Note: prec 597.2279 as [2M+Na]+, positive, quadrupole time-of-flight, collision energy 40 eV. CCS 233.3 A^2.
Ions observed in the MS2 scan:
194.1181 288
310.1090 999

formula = C13H21NO4S
groups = amide; sulfone; furan
smiles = CCS(=O)(=O)CC(C)N(C)C(=O)c1cc(C)oc1C
name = N-[1-(ethanesulfonyl)propan-2-yl]-N,2,5-trimethylfuran-3-carboxamide
